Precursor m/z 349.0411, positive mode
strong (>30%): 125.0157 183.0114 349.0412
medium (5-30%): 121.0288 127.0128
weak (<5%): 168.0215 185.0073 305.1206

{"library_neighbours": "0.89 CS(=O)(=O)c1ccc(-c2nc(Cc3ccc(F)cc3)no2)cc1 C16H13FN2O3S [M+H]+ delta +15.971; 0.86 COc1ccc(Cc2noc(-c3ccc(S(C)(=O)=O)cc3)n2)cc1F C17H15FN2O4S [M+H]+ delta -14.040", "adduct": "[M+H]+", "candidate_formulas": "C16H13ClN2O3S (+0.8 ppm), C16H11Cl2FN4 (-1.9 ppm), C10H13Cl2F3N4O2 (-8.5 ppm); 134 CHNOPSFCl formulas within 10 ppm", "formula": "C16H13ClN2O3S", "diagnostic_ions": "125.0157 = chlorobenzyl", "groups": "sulfone, benzene ring, aryl chloride", "smiles": "CS(=O)(=O)c1ccc(-c2nc(Cc3ccccc3Cl)no2)cc1", "instrument": "Bruker timsTOF Pro 2", "collision_energy": "20 eV", "ccs": "181.9"}
